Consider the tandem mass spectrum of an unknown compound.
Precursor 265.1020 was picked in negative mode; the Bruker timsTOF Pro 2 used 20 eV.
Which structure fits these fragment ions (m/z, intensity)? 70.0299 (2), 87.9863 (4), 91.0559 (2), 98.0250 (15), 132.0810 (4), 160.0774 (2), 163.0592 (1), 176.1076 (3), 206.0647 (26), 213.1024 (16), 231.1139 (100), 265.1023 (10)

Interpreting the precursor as [M-H]- gives M = 265.1020 + 1.0073, i.e. 266.1093 Da.
Accurate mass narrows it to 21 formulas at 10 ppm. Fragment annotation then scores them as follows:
C13H18N2O2S +1.4 ppm, 100%
C10H19FN2O3S -2.9 ppm, 97%
C8H19ClN6S +4.6 ppm, 78%
C11H23O3PS -4.8 ppm, 58%
C12H23ClO2S -5.5 ppm, 57%
Given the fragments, C13H18N2O2S is the most plausible formula (+1.4 ppm; RDBE 6).
Fragment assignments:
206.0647 C11H12NOS-, loss of C2H5NO
132.0810 C9H10N-, loss of C4H7NO2S
87.9863 C2H2NOS-, loss of C11H15NO
In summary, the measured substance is Cc1ccc(C(C)NC(=O)CSCC(N)=O)cc1, of composition C13H18N2O2S.
